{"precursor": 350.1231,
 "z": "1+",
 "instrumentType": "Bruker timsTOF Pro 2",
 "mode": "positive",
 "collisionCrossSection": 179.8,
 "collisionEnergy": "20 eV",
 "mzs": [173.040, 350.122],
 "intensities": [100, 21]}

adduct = [M+H]+
formula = C18H20FNO3S
fragments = 173.040 C11H6FO+
groups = amide; sulfone; benzene ring; aryl fluoride
smiles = CS(=O)(=O)C1CCC(NC(=O)c2ccc(F)c3ccccc23)CC1
